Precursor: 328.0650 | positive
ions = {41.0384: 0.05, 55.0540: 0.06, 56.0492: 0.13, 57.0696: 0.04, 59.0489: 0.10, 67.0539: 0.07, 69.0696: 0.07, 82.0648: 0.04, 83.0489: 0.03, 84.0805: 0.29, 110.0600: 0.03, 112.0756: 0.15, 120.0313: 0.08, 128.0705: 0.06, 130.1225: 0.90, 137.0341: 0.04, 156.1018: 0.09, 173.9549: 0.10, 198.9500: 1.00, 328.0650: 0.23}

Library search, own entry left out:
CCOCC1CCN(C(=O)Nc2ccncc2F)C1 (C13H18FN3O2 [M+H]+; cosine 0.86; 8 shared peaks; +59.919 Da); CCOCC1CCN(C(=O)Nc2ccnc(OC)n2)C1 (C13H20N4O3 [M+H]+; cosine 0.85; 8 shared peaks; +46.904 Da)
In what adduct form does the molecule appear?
[M+H]+
Best-fit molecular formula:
C13H18BrN3O2
Annotated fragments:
198.9500 C6H4BrN2O+; 130.1225 C7H16NO+; 84.0805 C5H10N+
Structure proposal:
CCOCC1CCN(C(=O)Nc2ccncc2Br)C1
Which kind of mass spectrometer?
Orbitrap ID-X
Which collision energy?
stepped or merged NCE 20/30/60
